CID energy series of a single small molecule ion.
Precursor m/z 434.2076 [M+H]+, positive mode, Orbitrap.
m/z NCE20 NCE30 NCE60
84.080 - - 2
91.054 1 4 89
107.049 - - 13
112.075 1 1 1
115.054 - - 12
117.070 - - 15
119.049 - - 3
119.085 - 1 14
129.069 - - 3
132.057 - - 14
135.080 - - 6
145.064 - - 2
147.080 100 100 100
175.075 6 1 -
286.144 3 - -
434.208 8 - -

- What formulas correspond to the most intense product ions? 147.080 C10H11O+; 119.085 C9H11+; 117.070 C9H9+; 115.054 C9H7+; 107.049 C7H7O+; 91.054 C7H7+
- Suggest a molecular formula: C25H27N3O4
- Any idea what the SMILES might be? c1(OC)cccc(-c2nc(C3CCCN(C(=O)C4(c5ccc(OC)cc5)CC4)C3)no2)c1
- What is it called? 3-[5-(3-METHOXYPHENYL)-1,2,4-OXADIAZOL-3-YL]-1-[1-(4-METHOXYPHENYL)CYCLOPROPANECARBONYL]PIPERIDINE
